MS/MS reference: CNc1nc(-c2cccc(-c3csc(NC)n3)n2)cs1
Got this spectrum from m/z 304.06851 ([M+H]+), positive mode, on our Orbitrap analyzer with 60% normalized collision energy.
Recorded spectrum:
163.03258:33[C8H7N2S+] 176.02789:41[C8H6N3S+] 179.99382:63 195.00465:84 207.00476:84 217.05461:73 222.01581:100 230.06229:54 233.00790:37 236.03139:86 248.03098:61 263.04205:93
